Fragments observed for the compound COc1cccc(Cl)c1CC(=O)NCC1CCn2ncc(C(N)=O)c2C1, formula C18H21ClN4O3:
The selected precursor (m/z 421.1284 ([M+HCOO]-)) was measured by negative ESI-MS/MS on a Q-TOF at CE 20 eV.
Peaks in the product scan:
strong (>30%): 343.098 219.089 375.120
weak (<5%): 339.150
Collision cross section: 193.0
